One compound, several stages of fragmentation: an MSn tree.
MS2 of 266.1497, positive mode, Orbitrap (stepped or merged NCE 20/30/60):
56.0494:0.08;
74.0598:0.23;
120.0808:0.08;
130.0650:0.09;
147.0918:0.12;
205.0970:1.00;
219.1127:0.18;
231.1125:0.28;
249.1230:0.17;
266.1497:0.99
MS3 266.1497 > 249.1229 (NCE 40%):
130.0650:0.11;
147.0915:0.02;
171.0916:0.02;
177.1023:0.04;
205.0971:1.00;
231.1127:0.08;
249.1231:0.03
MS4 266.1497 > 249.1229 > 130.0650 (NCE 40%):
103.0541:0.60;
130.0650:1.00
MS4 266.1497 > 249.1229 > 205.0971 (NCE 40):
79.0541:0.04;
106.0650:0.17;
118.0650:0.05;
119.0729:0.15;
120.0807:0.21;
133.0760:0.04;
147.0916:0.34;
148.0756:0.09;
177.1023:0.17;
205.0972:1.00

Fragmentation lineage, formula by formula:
C13H20N3O3+ -(H3N)-> C13H17N2O3+ -(C4H9NO3)-> C9H8N+
C13H20N3O3+ -(H3N)-> C13H17N2O3+ -(C2H4O)-> C11H13N2O2+
- Precursor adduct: [M+H]+
- Formula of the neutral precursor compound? C13H19N3O3
- Structure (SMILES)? NCC(O)CNc1ccc(N2CCOCC2=O)cc1
